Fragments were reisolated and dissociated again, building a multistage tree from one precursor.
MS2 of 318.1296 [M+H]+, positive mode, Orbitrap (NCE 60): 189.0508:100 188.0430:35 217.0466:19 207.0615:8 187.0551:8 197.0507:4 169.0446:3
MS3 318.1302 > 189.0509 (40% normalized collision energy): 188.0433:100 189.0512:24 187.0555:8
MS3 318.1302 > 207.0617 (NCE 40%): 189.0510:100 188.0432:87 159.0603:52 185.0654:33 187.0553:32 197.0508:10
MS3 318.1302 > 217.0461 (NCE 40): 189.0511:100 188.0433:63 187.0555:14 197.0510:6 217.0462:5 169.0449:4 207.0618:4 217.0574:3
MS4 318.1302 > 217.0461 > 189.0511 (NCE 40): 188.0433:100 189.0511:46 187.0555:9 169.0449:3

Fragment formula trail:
C18H18F2NO2+ -(C6H11NO2)-> C12H7F2+
C18H18F2NO2+ -(C5H11NO)-> C13H7F2O+ -(CO)-> C12H7F2+
formula: C18H17F2NO2
smiles: O=C(c1cccc(-c2c(F)cccc2F)c1)N1CCCC(O)C1
